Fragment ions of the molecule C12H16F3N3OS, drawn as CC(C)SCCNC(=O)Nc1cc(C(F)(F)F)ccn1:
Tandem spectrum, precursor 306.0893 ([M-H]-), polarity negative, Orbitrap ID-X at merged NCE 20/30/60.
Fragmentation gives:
abundant, >30% | 161.0327 [C6H4F3N2-]
less abundant, 5-30% | 75.0269 [C3H7S-] / 134.0218
low abundance, <5% | 41.9981 [CNO-] / 64.0188 / 141.0265 [C6H3F2N2-] / 230.0542 [C9H7F3N3O-] / 306.0894 [C12H15F3N3OS-]
